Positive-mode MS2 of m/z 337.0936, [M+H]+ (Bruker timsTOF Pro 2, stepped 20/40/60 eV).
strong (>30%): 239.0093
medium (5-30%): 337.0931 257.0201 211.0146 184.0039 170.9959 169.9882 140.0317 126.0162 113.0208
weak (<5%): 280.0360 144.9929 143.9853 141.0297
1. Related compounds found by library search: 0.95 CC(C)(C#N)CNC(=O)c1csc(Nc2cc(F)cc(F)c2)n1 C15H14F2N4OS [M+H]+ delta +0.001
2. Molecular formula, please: C15H14F2N4OS
3. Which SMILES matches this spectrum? CCN(CCC#N)C(=O)c1csc(Nc2cc(F)cc(F)c2)n1
